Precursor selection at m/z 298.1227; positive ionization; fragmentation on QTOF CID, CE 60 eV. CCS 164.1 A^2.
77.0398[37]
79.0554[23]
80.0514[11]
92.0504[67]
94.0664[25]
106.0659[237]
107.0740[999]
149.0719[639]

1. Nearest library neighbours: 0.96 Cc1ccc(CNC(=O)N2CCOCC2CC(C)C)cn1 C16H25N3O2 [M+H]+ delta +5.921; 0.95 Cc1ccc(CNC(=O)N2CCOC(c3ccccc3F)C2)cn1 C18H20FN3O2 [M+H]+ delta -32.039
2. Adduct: [M+H]+
3. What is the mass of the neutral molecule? 297.1147
4. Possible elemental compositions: C21H15NO (+0.2 ppm), C8H14F3N7O2 (-2.3 ppm), C13H19N3O3S (+2.4 ppm), C11H24NO4PS (-3.2 ppm), C9H19N3O8 (-6.0 ppm); 31 CHNOPSFCl formulas within 10 ppm
5. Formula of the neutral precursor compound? C13H19N3O3S
6. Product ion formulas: 149.0719 C8H9N2O+; 107.0740 C7H9N+; 106.0659 C7H8N+
7. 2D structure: Cc1ccc(CNC(=O)N(C)C2CCS(=O)(=O)C2)cn1
8. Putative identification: 3-(1,1-dioxo-1lambda6-thiolan-3-yl)-3-methyl-1-[(6-methylpyridin-3-yl)methyl]urea
